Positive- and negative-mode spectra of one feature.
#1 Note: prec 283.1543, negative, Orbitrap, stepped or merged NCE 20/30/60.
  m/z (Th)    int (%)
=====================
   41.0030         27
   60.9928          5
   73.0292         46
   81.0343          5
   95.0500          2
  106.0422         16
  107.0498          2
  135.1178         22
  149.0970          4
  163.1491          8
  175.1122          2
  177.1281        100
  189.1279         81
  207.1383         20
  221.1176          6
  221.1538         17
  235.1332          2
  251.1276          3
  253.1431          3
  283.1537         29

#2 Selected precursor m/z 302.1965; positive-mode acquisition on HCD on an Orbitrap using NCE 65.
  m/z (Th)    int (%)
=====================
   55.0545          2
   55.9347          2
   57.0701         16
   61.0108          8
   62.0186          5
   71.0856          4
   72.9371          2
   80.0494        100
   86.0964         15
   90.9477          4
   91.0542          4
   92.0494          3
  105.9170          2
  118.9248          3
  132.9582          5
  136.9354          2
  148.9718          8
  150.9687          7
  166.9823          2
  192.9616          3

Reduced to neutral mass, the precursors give 284.1616 from 283.1543 as [M-H]-; 284.1627 from 302.1965 as [M+NH4]+.
- What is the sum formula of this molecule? C15H24O5
- Interpreted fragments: from the [M-H]- precursor, 189.1279 C13H17O-, 177.1281 C12H17O-, 135.1178 C10H15-, 73.0292 C3H5O2-, 41.0030 C2HO-
- Compound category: Lipids and lipid-like molecules > Fatty Acyls > Fatty acids and conjugates
- What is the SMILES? CCCC=CC=CC(CCC(=O)OC)C(CO)C(=O)O
